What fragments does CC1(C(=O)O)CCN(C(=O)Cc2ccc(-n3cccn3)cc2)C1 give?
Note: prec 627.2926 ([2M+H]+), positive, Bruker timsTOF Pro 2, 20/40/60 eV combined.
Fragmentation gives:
84.081 7 C5H10N+
112.076 6 C6H10NO+
130.087 16 C6H12NO2+
157.076 9 C10H9N2+
185.070 3 C11H9N2O+
268.143 2 C16H18N3O+
314.151 100 C17H20N3O3+
CCS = 233.6
